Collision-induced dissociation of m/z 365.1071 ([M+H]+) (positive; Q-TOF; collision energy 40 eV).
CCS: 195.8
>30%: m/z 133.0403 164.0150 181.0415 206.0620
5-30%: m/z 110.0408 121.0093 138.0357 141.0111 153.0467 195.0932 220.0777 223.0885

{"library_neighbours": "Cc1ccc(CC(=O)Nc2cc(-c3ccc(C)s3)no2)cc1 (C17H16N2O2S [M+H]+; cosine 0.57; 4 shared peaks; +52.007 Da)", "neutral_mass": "364.0990", "candidate_formulas": "C16H17FN4O3S (-2.0 ppm), C18H18ClFN2O3 (+2.3 ppm), C15H24O6S2 (-4.4 ppm), C19H21FO2S2 (+8.6 ppm); 130 CHNOPSFCl formulas within 10 ppm", "formula": "C18H18ClFN2O3", "fragments": "206.0620 C11H9FNO2+, 181.0415 C10H10ClO+, 164.0150 C8H3FNO2+", "smiles": "C(N)(=O)c1cc(NC(=O)C(Oc2ccc(Cl)cc2)C(C)C)ccc1F", "name": "5-[2-(4-chlorophenoxy)-3-methylbutanamido]-2-fluorobenzamide"}
